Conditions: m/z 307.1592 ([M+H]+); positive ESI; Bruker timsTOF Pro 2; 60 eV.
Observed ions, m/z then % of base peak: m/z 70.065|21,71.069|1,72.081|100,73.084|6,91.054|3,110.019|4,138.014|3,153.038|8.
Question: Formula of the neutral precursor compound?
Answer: C15H22N4OS
Question: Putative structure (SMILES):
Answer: CCc1sc(C(=O)Nc2cnn(CCN(C)C)c2)cc1C
